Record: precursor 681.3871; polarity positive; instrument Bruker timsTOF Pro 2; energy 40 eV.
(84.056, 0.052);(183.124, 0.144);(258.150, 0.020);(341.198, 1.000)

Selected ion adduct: [2M+H]+. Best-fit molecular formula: C19H24N4O2. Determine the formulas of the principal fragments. 341.198 C19H25N4O2+; 183.124 C8H15N4O+; 84.056 C3H6N3+. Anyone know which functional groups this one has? amide; methoxy; benzene ring; pyrrolidine. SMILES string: COC1CC(c2nncn2C)N(C(=O)Cc2ccc3c(c2)CCC3)C1.
